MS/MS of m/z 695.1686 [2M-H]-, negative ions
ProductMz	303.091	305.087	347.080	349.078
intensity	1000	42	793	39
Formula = C17H17ClN2O4
Groups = carboxylic acid; amide; benzene ring; pyridine; aryl chloride
Smiles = CCC(NC(=O)c1ccc(=O)n(C)c1)(C(=O)O)c1ccc(Cl)cc1
Instrument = Bruker timsTOF Pro 2
Collision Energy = 20 eV
Ccs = 259.1
